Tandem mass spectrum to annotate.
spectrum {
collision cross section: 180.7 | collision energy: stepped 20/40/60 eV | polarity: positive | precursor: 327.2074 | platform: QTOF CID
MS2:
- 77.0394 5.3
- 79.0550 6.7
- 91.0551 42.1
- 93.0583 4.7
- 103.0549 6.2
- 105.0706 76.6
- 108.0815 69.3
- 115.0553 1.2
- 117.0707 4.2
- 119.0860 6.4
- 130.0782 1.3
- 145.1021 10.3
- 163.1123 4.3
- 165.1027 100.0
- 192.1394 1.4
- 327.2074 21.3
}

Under [M+H]+, neutral M equals 327.2074 - 1.0073 = 326.2001 Da.
27 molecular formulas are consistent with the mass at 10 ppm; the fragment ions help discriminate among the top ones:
C17H27FN2O3 -1.4 ppm, 100%
C20H26N2O2 +2.1 ppm, 100%
C13H23FN8O +6.9 ppm, 100%
C17H30N2O2S -8.2 ppm, 100%
Fragment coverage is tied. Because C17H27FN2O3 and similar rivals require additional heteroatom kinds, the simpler C20H26N2O2 is chosen (+2.1 ppm; RDBE 9).
Interpretation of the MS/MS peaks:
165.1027 C9H13N2O+, loss of C11H14O
145.1021 C11H13+, loss of C9H14N2O2
119.0860 C9H11+, loss of C11H16N2O2
108.0815 C7H10N+, loss of C13H17NO2
105.0706 C8H9+, loss of C12H18N2O2
91.0551 C7H7+, loss of C13H20N2O2; benzyl/tropylium
79.0550 C6H7+, loss of C14H20N2O2
Explained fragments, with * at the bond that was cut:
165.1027 *NCC(=O)Nc1cccc(C)c1
145.1021 *CC(C)(C)C(*)c1ccccc1
108.0815 *Nc1cccc(C)c1
91.0551 *c1cccc(C)c1
Best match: Cc1cccc(NC(=O)CNC(c2ccccc2)C(C)(C)CO)c1 [C20H26N2O2]
